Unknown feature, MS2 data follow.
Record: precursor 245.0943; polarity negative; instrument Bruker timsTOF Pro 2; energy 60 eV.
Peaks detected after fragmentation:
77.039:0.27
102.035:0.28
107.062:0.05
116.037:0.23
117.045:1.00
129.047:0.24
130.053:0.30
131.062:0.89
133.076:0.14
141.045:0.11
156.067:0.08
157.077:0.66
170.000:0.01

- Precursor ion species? [M-H]-
- Chemical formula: C13H14N2O3
- Name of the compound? rac-(1R,2R)-2-(1,2,3,4-tetrahydroquinoxaline-1-carbonyl)cyclopropane-1-carboxylic acid
- Translate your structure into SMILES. O=C(O)C1CC1C(=O)N1CCNc2ccccc21
